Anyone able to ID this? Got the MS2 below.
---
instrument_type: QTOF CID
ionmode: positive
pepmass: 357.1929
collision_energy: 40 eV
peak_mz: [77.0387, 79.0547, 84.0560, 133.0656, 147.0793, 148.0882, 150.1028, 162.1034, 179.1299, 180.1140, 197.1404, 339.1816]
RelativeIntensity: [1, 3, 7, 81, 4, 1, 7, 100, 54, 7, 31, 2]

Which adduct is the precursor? [M+H]+. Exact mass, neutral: 356.1848. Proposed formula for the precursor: C19H25N4O3+. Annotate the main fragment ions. 197.1404 C9H17N4O+; 180.1140 C9H14N3O+; 179.1299 C9H15N4+; 162.1034 C9H12N3+; 150.1028 C8H12N3+; 147.0793 C10H11O+; 133.0656 C9H9O+; 84.0560 C3H6N3+. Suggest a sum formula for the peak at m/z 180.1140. C9H14N3O+. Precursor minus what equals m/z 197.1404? C10H8O2. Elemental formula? C19H24N4O3. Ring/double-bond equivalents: 10. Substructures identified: amide, alcohol, benzene ring. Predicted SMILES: Cn1cnnc1C1CC(O)C(CNC(=O)Cc2ccc3c(c2)CCO3)C1.
